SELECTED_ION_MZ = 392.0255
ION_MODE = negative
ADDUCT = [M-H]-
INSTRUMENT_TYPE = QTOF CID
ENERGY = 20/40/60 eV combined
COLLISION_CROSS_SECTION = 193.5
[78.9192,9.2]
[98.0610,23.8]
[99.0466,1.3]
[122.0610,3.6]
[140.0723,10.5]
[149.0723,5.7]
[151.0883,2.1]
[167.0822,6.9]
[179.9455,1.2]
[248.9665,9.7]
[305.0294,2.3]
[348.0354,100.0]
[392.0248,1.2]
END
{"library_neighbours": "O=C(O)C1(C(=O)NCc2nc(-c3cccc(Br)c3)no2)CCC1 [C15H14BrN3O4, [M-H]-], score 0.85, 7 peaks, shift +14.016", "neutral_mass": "393.0324", "formula": "C16H16BrN3O4", "fragments": "348.0354 C15H15BrN3O2-, 140.0723 C7H10NO2-, 98.0610 C5H8NO-", "smiles": "CC(NC(=O)C1(C(=O)O)CCC1)c1nc(-c2ccc(Br)cc2)no1"}
